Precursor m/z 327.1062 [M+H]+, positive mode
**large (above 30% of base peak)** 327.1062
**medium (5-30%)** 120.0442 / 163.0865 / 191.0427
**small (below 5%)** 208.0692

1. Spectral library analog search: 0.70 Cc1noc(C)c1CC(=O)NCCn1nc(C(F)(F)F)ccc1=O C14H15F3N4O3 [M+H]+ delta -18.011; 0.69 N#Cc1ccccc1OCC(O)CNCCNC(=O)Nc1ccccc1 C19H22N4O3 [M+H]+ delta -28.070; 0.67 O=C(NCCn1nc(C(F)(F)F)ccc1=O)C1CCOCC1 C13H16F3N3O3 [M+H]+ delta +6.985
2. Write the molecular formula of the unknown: C14H13F3N4O2
3. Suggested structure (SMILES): O=C(Cc1cccnc1)NCCn1nc(C(F)(F)F)ccc1=O
4. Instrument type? Orbitrap ID-X
5. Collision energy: NCE 20
